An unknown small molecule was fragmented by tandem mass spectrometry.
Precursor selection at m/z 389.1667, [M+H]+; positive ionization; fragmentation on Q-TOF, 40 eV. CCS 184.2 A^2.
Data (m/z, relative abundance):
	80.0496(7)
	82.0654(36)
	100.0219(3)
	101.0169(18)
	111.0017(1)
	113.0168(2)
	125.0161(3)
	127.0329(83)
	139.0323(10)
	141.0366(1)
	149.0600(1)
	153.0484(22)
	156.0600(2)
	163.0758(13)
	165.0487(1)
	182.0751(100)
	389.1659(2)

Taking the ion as [M+H]+, the neutral mass is 389.1667 - 1.0073 = 388.1594 Da.
My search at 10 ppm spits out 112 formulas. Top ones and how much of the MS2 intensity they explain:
C17H21FN8S +0.1 ppm, 90%
C14H30FN2O5PS -0.7 ppm, 92%
C16H28N4O3S2 -2.2 ppm, 95%
C14H28ClF2N4O2P -3.2 ppm, 93%
C19H24N4O3S +6.5 ppm, 95%
On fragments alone C19H24N4O3S and C16H28N4O3S2 are a draw. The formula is C19H24N4O3S (+6.5 ppm, RDBE 10).
Major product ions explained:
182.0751 C8H12N3S+, loss of C11H13NO3
153.0484 C7H9N2S+, loss of C12H16N2O3
127.0329 C5H7N2S+, loss of C14H18N2O3
101.0169 C3H5N2S+, loss of C16H20N2O3
82.0654 C5H8N+, loss of C14H17N3O3S
The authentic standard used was N-[2-(2,3-dihydro-1,4-benzodioxin-6-yl)ethyl]-2-[4-(1,3-thiazol-2-yl)piperazin-1-yl]acetamide, C19H24N4O3S, SMILES O=C(CN1CCN(c2nccs2)CC1)NCCc1ccc2c(c1)OCCO2.
